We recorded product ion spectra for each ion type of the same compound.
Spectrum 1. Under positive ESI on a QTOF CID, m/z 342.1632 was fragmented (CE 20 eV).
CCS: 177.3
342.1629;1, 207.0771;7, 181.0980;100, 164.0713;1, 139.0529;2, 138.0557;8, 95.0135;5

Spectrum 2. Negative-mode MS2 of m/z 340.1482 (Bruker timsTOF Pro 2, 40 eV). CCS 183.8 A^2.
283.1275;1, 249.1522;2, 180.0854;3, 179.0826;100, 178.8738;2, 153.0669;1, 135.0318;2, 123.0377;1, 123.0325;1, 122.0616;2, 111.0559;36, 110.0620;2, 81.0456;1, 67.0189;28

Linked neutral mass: 341.1559 from 342.1632 as [M+H]+; 341.1555 from 340.1482 as [M-H]-
1. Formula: C16H21F2N3O3
2. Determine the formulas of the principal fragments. from the [M-H]- precursor, 179.0826 C9H11N2O2-; 111.0559 C5H7N2O-; 67.0189 C4H3O-
3. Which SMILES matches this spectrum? O=C(NC1CCC(F)(F)CC1)N1CCN(C(=O)c2ccco2)CC1
